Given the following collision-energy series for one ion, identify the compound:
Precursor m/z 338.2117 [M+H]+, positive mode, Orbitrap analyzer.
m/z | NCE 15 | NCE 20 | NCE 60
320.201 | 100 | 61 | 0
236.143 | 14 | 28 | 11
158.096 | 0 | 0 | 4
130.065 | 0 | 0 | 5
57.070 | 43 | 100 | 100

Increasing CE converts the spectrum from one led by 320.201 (C22H26NO+) to one led by 57.070 (C4H9+).
Formula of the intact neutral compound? C22H27NO2. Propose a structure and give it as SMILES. CC(C)(C)C(=O)N1CCCC1C(O)(c1ccccc1)c1ccccc1.
